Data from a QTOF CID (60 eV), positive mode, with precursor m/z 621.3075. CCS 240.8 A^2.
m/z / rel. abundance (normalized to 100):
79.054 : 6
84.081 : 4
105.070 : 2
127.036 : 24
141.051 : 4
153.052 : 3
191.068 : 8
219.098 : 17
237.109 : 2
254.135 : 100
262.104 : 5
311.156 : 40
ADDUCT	[2M+H]+
NEUTRAL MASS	310.1493
FORMULA	C16H20F2N2O2
PRECURSOR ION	C32H41F4N4O4+
SMILES	CNC(=O)N1C2CCC1CC(O)(Cc1ccc(F)cc1F)C2
